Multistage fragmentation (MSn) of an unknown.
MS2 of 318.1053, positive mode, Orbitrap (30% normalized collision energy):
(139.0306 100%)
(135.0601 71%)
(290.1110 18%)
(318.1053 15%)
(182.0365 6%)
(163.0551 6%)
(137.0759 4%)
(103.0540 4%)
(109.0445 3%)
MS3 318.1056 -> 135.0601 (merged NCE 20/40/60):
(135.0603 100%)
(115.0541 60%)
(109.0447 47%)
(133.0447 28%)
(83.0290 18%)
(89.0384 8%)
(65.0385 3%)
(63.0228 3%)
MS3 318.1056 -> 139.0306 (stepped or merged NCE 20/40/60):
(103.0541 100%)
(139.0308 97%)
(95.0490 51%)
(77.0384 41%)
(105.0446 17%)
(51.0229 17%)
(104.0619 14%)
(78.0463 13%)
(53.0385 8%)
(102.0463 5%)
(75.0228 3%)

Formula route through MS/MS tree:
C18H18ClFNO+ -(C9H10ClNO)-> C9H8F+
C18H18ClFNO+ -(C10H10FNO)-> C8H8Cl+
Adduct: [M+H]+
Formula: C18H17ClFNO
Smiles: O=C(NCCc1ccc(Cl)cc1)C1(c2ccc(F)cc2)CC1
